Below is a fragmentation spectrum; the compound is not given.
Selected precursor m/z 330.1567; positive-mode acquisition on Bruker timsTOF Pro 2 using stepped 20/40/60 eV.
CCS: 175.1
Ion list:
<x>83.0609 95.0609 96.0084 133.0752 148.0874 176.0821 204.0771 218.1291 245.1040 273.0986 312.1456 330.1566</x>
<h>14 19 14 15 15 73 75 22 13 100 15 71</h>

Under [M+H]+, neutral M equals 330.1567 - 1.0073 = 329.1494 Da.
Formula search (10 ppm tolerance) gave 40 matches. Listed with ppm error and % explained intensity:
C16H19N5O3 +1.9 ppm, 100%
C11H20ClN9O +4.5 ppm, 100%
C10H20N9O2P +5.1 ppm, 100%
Equal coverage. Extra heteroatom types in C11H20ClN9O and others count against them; C16H19N5O3 stands (+1.9 ppm, RDBE 10).
Candidate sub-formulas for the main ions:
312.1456 C16H18N5O2+, loss of water (H2O)
273.0986 C13H13N4O3+, loss of C3H7N
218.1291 C12H16N3O+, loss of C4H4N2O2
204.0771 C10H10N3O2+, loss of C6H10N2O
176.0821 C9H10N3O+, loss of C7H10N2O2
133.0752 C8H9N2+, loss of C8H11N3O3
95.0609 C5H7N2+, loss of C11H13N3O3
The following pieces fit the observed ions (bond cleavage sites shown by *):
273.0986 *C(=O)CCC(NC(=O)c1ccon1)C(*)c1nccn1C
218.1291 *C1CCC(=O)N(C2CC2)C1c1nccn1C
95.0609 *C(*)c1nccn1C
Final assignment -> N-[(2R,3R)-1-cyclopropyl-2-(1-methyl-1H-imidazol-2-yl)-6-oxopiperidin-3-yl]-1,2-oxazole-3-carboxamide, C16H19N5O3, C1CC1N1C(=O)CCC(NC(=O)c2ccon2)C1c1nccn1C
